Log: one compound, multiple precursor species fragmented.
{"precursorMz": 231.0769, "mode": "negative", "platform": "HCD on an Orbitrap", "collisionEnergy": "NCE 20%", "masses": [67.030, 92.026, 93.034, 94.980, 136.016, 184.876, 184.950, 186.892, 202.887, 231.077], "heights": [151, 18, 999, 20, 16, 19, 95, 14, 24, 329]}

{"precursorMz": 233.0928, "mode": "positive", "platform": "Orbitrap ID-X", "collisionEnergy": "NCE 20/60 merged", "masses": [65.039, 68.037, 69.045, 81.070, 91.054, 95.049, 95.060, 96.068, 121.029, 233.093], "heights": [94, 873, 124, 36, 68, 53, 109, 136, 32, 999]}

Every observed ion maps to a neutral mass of 232.0842 from 231.0769 as [M-H]-, 232.0855 from 233.0928 as [M+H]+.
{"formula": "C12H12N2O3", "fragments": "from the [M-H]- precursor, 93.034 C6H5O-, 67.030 C3H3N2-", "smiles": "O=C(O)c1ccc(OCCn2ccnc2)cc1", "name": "Dazoxiben"}
